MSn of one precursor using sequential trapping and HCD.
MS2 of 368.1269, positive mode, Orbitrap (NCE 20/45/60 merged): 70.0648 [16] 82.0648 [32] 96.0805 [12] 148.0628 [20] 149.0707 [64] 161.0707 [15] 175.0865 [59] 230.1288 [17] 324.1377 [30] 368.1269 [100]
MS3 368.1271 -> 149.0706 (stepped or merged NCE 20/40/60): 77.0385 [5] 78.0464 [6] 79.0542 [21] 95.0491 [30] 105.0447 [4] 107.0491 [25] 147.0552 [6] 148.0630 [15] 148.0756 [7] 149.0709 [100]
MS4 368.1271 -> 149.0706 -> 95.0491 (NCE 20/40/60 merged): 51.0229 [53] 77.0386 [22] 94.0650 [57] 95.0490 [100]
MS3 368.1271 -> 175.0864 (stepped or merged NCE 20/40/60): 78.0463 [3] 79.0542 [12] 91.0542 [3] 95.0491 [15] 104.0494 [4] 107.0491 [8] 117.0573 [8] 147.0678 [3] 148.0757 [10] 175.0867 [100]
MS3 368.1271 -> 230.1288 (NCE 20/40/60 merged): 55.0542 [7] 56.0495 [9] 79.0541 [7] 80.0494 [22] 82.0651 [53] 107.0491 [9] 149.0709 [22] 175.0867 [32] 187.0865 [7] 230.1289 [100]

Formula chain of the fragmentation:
C16H22N3O5S+ -(C8H13NO4S)-> C8H9N2O+ -(C2H2N2)-> C6H7O+
C16H22N3O5S+ -(C6H11NO4S)-> C10H11N2O+
C16H22N3O5S+ -(C3H6O4S)-> C13H16N3O+
adduct: [M+H]+
formula: C16H21N3O5S
smiles: Cc1ccc2oc(N3CCN(CCS(=O)(=O)CC(=O)O)CC3)nc2c1
